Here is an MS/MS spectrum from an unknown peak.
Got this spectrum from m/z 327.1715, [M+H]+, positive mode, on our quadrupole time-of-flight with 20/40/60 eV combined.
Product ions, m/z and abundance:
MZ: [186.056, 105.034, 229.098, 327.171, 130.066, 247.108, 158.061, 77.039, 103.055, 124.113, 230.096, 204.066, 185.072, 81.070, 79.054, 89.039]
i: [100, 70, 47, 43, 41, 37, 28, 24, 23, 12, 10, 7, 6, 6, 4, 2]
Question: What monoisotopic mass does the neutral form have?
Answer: 326.1630
Question: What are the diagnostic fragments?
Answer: 77.039 = phenyl
Question: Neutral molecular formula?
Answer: C19H22N2O3
Question: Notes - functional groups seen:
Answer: amide, benzene ring, morpholine
Question: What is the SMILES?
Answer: C12(CCCC1)CN(C(=O)c1nc(C)oc1-c1ccccc1)CCO2
Question: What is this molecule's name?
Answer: 9-(2-methyl-5-phenyl-1,3-oxazole-4-carbonyl)-6-oxa-9-azaspiro[4.5]decane
